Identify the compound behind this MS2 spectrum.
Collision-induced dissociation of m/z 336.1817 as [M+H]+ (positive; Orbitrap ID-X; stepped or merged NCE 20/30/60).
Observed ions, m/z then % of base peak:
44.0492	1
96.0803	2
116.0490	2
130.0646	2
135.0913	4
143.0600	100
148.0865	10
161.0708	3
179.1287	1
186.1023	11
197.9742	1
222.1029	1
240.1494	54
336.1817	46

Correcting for [M+H]+, the parent compound comes out at 336.1817 - 1.0073 = 335.1744 Da.
5 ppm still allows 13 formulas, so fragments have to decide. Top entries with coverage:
C19H21N5O -0.6 ppm, 99%
C14H21F4N5 +3.3 ppm, 38%
C16H22FN5O2 -4.0 ppm, 99%
Equal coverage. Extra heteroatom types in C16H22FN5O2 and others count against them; C19H21N5O stands (-0.6 ppm, RDBE 12).
Explained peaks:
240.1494 C15H18N3+, loss of C4H4N2O
186.1023 C11H12N3+, loss of C8H10N2O
148.0865 C8H10N3+, loss of C11H12N2O
143.0600 C9H7N2+, loss of C10H15N3O
135.0913 C8H11N2+, loss of C11H11N3O
Bond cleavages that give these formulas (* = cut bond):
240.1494 *CC1CCCN(Cc2ccc3nccnc3c2)C1
143.0600 *Cc1ccc2nccnc2c1
Confirmed: c1cnc(OCC2CCCN(Cc3ccc4nccnc4c3)C2)cn1 (C19H21N5O).
